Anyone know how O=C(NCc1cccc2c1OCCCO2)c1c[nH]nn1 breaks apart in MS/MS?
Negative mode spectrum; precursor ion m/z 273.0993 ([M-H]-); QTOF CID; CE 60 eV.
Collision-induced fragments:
<mzs>68.024 93.034 96.019 118.029 121.066 123.043 131.038 131.052 133.064 134.025 149.061 185.073</mzs>
<intensities>53 80 80 20 20 20 32 35 100 22 27 27</intensities>
